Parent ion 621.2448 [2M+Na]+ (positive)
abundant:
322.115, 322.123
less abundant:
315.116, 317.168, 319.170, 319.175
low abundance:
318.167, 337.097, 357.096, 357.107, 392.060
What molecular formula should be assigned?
C16H17N3O3
Instrument:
Bruker timsTOF Pro 2
CE:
40 eV
CCS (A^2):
239.3
